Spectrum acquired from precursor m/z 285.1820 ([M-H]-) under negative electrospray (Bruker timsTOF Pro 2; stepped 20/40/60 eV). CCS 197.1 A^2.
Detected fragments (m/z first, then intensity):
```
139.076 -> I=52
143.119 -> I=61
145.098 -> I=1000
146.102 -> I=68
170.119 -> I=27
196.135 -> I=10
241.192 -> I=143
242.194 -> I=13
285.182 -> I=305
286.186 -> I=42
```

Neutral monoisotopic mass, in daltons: 286.1893
Can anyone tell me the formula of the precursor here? C14H25N2O4-
Interpreted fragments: 241.192 C13H25N2O2-, 145.098 C6H13N2O2-, 143.119 C7H15N2O-, 139.076 C8H11O2-
Assignment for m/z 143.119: C7H15N2O-
Neutral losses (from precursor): CO2 (carbon dioxide) to 241.192
What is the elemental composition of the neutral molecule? C14H26N2O4
Degrees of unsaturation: 3
Detected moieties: carboxylic acid, amide, tertiary amine
Write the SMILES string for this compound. CC1CCC(CCC(=O)N(CCN(C)C)CC(=O)O)O1
